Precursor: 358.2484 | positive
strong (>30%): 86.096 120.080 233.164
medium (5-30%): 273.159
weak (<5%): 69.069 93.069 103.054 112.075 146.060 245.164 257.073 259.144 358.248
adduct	[M+H]+
formula	C21H31N3O2
precursor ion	C21H32N3O2+
diagnostic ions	120.080 = phenylalanine immonium
groups	amide; urea; benzene ring; piperidine
smiles	O=C(NC1CCCCC1)NC(Cc1ccccc1)C(=O)N1CCCCC1
instrument	Orbitrap ID-X
collision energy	NCE 15/20/60 merged
